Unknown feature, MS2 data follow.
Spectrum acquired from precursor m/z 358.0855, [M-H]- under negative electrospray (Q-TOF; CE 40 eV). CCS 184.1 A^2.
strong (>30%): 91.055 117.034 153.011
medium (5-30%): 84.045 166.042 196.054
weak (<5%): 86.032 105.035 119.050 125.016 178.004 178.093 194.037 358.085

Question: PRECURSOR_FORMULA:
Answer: C19H17ClNO4-
Question: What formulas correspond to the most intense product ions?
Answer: 196.054 C10H11ClNO-; 166.042 C9H9ClN-; 153.011 C8H6ClO-; 119.050 C8H7O-; 117.034 C8H5O-; 91.055 C7H7-; 84.045 C4H6NO-
Question: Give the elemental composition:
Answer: C19H18ClNO4
Question: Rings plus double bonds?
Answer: 11
Question: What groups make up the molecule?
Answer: carboxylic acid; amide; benzene ring; morpholine; aryl chloride
Question: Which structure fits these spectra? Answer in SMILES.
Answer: O=C(O)c1ccc(CC(=O)N2CCOC(c3ccccc3Cl)C2)cc1
